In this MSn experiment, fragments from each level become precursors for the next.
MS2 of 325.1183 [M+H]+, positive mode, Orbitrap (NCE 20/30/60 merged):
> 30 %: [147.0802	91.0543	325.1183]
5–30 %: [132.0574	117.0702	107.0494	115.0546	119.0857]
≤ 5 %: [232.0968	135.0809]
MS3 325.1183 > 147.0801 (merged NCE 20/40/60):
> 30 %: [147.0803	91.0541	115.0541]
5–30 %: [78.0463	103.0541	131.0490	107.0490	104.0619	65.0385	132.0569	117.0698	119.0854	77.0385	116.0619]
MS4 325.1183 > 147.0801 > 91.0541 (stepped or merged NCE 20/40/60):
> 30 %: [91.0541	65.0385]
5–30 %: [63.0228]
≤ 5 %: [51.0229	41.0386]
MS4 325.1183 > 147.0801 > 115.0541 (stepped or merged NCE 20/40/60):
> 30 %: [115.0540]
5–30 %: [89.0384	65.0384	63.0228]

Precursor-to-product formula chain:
C18H17N2O4+ -(C8H6N2O3)-> C10H11O+ -(C3H4O)-> C7H7+
C18H17N2O4+ -(C8H6N2O3)-> C10H11O+ -(CH4O)-> C9H7+
{"formula": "C18H16N2O4", "name": "N-[3-(FURAN-2-YL)-1,2-OXAZOL-5-YL]-1-(4-METHOXYPHENYL)CYCLOPROPANE-1-CARBOXAMIDE", "smiles": "COc1ccc(C2(C(=O)Nc3cc(-c4ccco4)no3)CC2)cc1"}
